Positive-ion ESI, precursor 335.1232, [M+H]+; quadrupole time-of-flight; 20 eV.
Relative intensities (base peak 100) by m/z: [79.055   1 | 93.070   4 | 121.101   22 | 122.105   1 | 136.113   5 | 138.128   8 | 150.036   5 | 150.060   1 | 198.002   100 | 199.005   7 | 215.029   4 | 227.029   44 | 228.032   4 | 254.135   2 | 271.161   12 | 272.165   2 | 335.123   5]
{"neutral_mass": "334.1151", "formula": "C17H19FN2O2S", "fragments": "198.002 C8H5FNO2S+; 138.128 C9H16N+; 121.101 C9H13+; 93.070 C7H9+", "rdbe": "9", "groups": "sulfonamide; benzene ring; indole; aryl fluoride", "smiles": "O=S(=O)(c1c[nH]c2cccc(F)c12)N1CC2(CCC2)C1C1CC1", "name": "3-({1-cyclopropyl-2-azaspiro[3.3]heptan-2-yl}sulfonyl)-4-fluoro-1H-indole"}
